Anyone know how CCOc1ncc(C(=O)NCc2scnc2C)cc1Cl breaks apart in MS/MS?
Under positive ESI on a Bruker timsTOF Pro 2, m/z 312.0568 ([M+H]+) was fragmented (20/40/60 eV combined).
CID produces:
strong (>30%): 112.0220 155.9853 284.0257 312.0575
medium (5-30%): 72.9839 85.0106 95.0605 99.9950 100.0218 127.9903 184.0168
weak (<5%): 102.0376 129.0485
